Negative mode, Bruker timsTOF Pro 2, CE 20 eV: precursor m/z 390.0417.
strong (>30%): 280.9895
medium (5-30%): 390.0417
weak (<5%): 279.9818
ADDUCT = [M-H]-
NEUTRAL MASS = 391.0490
PRECURSOR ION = C18H14Cl2N3O3-
FRAGMENTS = 280.9895 C12H7Cl2N2O2-
FORMULA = C18H15Cl2N3O3
RDBE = 12
GROUPS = amide; benzene ring; pyridine; aryl chloride
SMILES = c1(C(=O)Nc2cc(Cl)c(Cl)cn2)cccc(OCc2c(C)noc2C)c1
